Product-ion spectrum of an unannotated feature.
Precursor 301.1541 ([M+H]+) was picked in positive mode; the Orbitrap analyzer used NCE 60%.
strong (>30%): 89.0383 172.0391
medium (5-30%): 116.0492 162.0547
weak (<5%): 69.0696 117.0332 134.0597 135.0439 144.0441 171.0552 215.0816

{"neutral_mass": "300.1474", "formula": "C17H20N2O3", "rdbe": "9", "smiles": "c1(-c2cnco2)ccc(C(=O)N2CCOCC2(C)CC)cc1"}
